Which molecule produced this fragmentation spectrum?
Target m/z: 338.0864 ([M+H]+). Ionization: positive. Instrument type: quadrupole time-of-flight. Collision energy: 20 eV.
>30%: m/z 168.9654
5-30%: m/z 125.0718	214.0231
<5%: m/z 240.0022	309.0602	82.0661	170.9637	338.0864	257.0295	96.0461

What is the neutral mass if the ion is [M+H]+? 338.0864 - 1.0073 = 337.0791 Da.
Allowing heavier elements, C15H20BrN3O fits at +0.4 ppm (RDBE 7).
Explaining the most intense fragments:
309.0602 C14H18BrN2O+, loss of CH3N
240.0022 C10H11BrNO+, loss of C5H10N2
214.0231 C9H13BrN+, loss of C6H8N2O
168.9654 C7H6Br+, loss of C8H15N3O
125.0718 C6H9N2O+, loss of C9H12BrN
82.0661 C5H8N+, loss of C10H13BrN2O
Observed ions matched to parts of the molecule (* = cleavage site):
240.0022 *C(=O)N(CC)Cc1ccccc1Br
214.0231 *N(CC)Cc1ccccc1Br
168.9654 *Cc1ccccc1Br
125.0718 *C(=O)NC1C2CNCC21
Output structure CCN(Cc1ccccc1Br)C(=O)NC1C2CNCC21, formula C15H20BrN3O.
